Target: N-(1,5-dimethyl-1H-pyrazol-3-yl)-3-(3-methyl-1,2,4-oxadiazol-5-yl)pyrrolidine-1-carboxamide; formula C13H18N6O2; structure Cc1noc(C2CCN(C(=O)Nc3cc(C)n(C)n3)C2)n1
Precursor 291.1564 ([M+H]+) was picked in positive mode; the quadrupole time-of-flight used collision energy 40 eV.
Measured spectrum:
    mz:138.0667 ab:100 [C6H8N3O+]
    mz:125.0715 ab:17 [C6H9N2O+]
    mz:110.0720 ab:11 [C5H8N3+]
    mz:154.0985 ab:8 [C7H12N3O+]
    mz:98.0608 ab:5 [C5H8NO+]
    mz:70.0661 ab:4 [C4H8N+]
    mz:180.0775 ab:4 [C8H10N3O2+]
    mz:97.0768 ab:3 [C5H9N2+]
    mz:83.0248 ab:2 [C3H3N2O+]
    mz:69.0455 ab:2 [C3H5N2+]
    mz:69.0344 ab:2 [C4H5O+]
